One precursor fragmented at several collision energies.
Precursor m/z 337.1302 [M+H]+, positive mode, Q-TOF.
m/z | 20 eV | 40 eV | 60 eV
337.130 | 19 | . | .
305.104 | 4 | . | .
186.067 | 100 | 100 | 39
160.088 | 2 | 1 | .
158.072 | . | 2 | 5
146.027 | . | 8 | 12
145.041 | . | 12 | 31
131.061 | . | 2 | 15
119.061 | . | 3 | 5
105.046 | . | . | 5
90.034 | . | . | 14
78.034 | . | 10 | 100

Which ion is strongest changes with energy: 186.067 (C10H8N3O+) at the low end, 78.034 (C5H4N+) at the high end.
fragments	186.067 C10H8N3O+; 90.034 C6H4N+; 78.034 C5H4N+
formula	C18H16N4O3
smiles	COC(=O)c1ccccc1NC(=O)c1cnn(-c2ccccn2)c1C
name	methyl 2-[5-methyl-1-(pyridin-2-yl)-1H-pyrazole-4-amido]benzoate
